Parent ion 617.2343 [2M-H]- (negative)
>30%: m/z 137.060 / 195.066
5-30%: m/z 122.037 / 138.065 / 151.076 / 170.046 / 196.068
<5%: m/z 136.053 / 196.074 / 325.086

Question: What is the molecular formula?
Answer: C15H19NO6
Question: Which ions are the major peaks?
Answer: 170.046 C7H8NO4-, 151.076 C9H11O2-, 137.060 C8H9O2-, 122.037 C7H6O2-
Question: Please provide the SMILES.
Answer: COc1cc(C)ccc1OCC(=O)N1CCOCC1C(=O)O
Question: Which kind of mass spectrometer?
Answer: Bruker timsTOF Pro 2
Question: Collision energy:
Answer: 60 eV
Question: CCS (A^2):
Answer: 250.6
